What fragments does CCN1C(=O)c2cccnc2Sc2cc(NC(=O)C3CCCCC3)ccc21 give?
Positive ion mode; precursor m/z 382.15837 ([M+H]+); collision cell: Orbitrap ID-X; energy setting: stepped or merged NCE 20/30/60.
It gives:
Small | 224.08191 238.09751 [C14H12N3O+]
Medium | 211.07400 243.04621 244.05396 [C12H10N3OS+] 349.17852 [C21H23N3O2+]
Large | 55.05398 [C4H7+] 83.08525 [C6H11+] 239.10532 272.08545 [C14H14N3OS+] 382.15824 [C21H24N3O2S+]
